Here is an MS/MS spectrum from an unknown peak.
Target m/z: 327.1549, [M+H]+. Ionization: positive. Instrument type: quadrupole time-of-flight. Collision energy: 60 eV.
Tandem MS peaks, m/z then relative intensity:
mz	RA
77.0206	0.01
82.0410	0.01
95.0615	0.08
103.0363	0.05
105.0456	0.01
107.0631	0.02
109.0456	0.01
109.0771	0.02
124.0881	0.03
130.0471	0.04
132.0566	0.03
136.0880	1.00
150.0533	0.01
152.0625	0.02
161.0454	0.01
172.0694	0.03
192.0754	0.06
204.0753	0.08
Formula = C14H17F3N6
Groups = aniline nitrogen; pyrimidine; trifluoromethyl
Smiles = Cc1cc(NCc2nnc3n2CCC(C(F)(F)F)C3)nc(C)n1
Name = 2,6-dimethyl-N-{[7-(trifluoromethyl)-5H,6H,7H,8H-[1,2,4]triazolo[4,3-a]pyridin-3-yl]methyl}pyrimidin-4-amine
